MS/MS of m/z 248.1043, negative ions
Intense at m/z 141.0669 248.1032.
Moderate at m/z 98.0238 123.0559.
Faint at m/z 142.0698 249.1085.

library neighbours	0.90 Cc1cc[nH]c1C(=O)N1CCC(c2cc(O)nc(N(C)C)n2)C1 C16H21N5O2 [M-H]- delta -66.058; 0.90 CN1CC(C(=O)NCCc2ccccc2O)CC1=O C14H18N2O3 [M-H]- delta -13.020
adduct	[M-H]-
neutral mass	249.1113
candidate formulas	C12H15N3O3 (+0.9 ppm), C11H20ClNO3 (-6.4 ppm), C12H18ClF2N (+8.0 ppm), C12H15F4N (-10.0 ppm); 10 CHNOPSFCl formulas within 10 ppm
formula	C12H15N3O3
name	N-[(3-hydroxypyridin-2-yl)methyl]-1-methyl-5-oxopyrrolidine-3-carboxamide
smiles	c1(O)cccnc1CNC(=O)C1CC(=O)N(C)C1
instrument	Bruker timsTOF Pro 2
collision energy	20 eV
ccs	170.3
